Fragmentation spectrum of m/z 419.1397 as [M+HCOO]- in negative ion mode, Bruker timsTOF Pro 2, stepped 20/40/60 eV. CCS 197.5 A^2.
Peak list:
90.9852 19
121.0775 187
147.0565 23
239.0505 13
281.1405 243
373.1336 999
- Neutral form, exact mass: 374.1413
- Parent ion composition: C19H23N4O5S-
- Peak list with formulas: 373.1336 C18H21N4O3S-; 281.1405 C16H17N4O-; 121.0775 C7H9N2-
- m/z 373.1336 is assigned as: C18H21N4O3S-
- Identify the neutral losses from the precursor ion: CH2O2 (formic acid from the adduct) to 373.1336
- Elemental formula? C18H22N4O3S
- DBE: 10
- functional_groups: amide; aniline nitrogen; sulfonamide; benzene ring; piperidine; imidazole
- Structure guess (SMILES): O=C(c1ccc(N2CCCS2(=O)=O)cc1)N1CCC(c2ncc[nH]2)CC1
